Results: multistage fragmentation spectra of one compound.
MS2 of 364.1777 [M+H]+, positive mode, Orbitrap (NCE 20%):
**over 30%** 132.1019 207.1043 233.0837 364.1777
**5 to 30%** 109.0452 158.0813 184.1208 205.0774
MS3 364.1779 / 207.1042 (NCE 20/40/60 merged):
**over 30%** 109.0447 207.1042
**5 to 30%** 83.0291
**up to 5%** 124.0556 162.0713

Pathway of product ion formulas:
C17H23FN5O3+, minus C7H11NO3 gives C10H12FN4+
Molecular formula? C17H22FN5O3. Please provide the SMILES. Cc1c(NC(=O)N2CC(C)OC(CO)C2)nnn1Cc1cccc(F)c1.
